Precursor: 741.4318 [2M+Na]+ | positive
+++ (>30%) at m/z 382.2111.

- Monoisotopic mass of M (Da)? 359.2209
- From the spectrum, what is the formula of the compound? C20H29N3O3
- Peak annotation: 382.2111 C20H29N3NaO3+
- Instrument: Bruker timsTOF Pro 2
- Which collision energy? 20 eV
- Collision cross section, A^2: 272.2
